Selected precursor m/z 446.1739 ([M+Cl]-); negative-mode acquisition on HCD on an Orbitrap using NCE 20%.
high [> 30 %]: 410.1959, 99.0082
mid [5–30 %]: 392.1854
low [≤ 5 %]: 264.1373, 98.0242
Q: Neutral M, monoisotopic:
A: 411.2046
Q: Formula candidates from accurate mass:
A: C24H29NO5 (-0.2 ppm), C16H30F5NO5 (+0.2 ppm), C12H29F4N7O2S (+1.3 ppm), C17H29N7O3S (-1.8 ppm), C17H34FN3O3S2 (+4.7 ppm); 35 CHNOPSFCl formulas within 5 ppm
Q: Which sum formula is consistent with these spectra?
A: C24H29NO5
Q: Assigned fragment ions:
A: 410.1959 C24H28NO5-; 392.1854 C24H26NO4-; 99.0082 C4H3O3-; 98.0242 C4H4NO2-
Q: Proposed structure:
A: CCOC(=O)C(C)CC(Cc1ccc(-c2ccccc2)cc1)NC(=O)CCC(=O)O
Q: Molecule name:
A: Sacubitril
